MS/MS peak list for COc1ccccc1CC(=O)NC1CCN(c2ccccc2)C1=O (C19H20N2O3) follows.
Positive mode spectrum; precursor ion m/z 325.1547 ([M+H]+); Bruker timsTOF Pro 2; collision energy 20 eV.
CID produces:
106.0657;9 | 121.0653;18 | 160.0767;6 | 177.1027;100 | 307.1450;7 | 325.1563;8
